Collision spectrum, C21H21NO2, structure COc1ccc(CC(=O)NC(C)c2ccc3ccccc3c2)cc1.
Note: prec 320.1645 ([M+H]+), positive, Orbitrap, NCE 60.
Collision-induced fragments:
115.0540	3
121.0646	27	C8H9O+
129.0697	4	C10H9+
153.0698	17	C12H9+
154.0777	7	C12H10+
155.0854	100	C12H11+
